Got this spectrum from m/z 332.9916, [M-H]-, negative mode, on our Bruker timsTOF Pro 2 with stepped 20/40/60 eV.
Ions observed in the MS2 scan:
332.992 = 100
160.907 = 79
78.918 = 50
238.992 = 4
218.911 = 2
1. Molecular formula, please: C11H15BrN2O3S
2. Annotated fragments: 160.907 C4H2BrS-, 78.918 Br-
3. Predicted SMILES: CONC(=O)C(c1cc(Br)cs1)N1CCOCC1
